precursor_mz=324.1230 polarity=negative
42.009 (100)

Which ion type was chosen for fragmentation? [M-H]-. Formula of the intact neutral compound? C14H20ClN5O2. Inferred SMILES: CCCCn1nnnc1NCc1cc(Cl)c(OC)c(OC)c1. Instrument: Orbitrap ID-X. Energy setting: 60% (normalized).
